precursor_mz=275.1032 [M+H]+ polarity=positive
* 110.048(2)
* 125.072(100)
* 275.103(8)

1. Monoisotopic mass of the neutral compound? 274.0954
2. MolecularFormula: C14H14N2O4
3. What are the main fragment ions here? 125.072 C6H9N2O+
4. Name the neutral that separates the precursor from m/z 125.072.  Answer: C8H6O3
5. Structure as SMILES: c1nccc(OC)c1NC(=O)c1ccc(OC)cc1O
6. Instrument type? Bruker timsTOF Pro 2
7. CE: 20 eV
8. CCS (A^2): 164.8
